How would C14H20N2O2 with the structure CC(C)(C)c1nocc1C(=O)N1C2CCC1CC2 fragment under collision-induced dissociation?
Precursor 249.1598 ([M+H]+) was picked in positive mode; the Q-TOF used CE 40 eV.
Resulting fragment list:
strong (>30%): 79.0549 [C6H7+] 81.0706 [C6H9+]
medium (5-30%): 68.0141 [C3H2NO+] 77.0394 [C6H5+] 96.0090 [C4H2NO2+] 98.0971 [C6H12N+] 113.0355
weak (<5%): 193.0968 [C10H13N2O2+] 249.1602 [C14H21N2O2+]
